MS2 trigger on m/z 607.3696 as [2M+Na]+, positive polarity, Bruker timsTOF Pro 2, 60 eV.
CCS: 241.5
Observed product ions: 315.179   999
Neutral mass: 292.1899. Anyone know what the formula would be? C15H24N4O2. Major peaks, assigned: 315.179 C15H24N4NaO2+.
